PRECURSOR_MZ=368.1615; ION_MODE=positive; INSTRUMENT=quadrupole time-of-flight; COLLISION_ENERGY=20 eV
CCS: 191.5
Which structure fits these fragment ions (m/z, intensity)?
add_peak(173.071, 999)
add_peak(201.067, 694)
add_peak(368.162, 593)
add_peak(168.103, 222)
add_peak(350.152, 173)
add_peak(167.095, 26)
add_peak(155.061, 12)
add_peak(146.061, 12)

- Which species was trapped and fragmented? [M+H]+
- Computed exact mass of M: 367.1532
- Elemental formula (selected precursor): C20H22N3O4+
- Determine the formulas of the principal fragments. 201.067 C11H9N2O2+, 173.071 C10H9N2O+, 168.103 C9H14NO2+
- m/z 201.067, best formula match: C11H9N2O2+
- Which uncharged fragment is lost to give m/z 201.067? C9H13NO2
- Formula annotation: C20H21N3O4
- rdbe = 12
- Functional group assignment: amide, methoxy, benzene ring
- Which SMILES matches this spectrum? COc1cc(C)c(NC(=O)Cc2nn(C)c(=O)c3ccccc23)cc1OC
